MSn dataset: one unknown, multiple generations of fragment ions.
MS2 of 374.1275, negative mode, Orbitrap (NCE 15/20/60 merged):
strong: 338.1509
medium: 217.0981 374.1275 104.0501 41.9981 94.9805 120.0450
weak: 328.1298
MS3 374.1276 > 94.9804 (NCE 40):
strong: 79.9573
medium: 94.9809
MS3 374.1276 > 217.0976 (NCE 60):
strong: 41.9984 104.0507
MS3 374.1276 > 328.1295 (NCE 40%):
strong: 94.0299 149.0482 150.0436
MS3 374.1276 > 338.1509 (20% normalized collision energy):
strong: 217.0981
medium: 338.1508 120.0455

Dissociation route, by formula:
C19H21ClN3O3- -(C7H8ClNO)-> C12H13N2O2-
C19H21ClN3O3- -(ClH)-> C19H20N3O3-
{"adduct": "[M+Cl]-", "formula": "C19H21N3O3", "smiles": "C(=O)(NC(Cc1cccnc1)C(=O)NC1CCOC1)c1ccccc1"}
